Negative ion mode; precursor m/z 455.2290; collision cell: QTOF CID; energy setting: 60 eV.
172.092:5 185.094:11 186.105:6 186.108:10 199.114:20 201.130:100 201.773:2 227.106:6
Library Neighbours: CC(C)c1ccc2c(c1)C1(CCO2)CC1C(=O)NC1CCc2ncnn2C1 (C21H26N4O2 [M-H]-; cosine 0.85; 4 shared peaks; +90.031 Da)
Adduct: [M+HCOO]-
Formula: C23H30N4O3
Smiles: COCc1nc2n(n1)CC(NC(=O)C1CC13CCOc1ccc(C(C)C)cc13)CC2
